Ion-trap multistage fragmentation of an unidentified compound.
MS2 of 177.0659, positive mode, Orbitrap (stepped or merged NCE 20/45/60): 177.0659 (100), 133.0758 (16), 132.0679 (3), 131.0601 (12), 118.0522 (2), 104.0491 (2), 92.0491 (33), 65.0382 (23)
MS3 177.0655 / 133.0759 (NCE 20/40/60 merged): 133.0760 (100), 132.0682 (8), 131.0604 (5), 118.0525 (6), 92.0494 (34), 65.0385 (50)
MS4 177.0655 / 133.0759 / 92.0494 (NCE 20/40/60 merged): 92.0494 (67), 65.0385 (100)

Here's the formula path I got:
C9H9N2O2+, minus CO2 gives C8H9N2+, minus C2H3N gives C6H6N+
{"adduct": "[M+H]+", "formula": "C9H8N2O2", "smiles": "Cn1cnc2cc(C(=O)O)ccc21"}
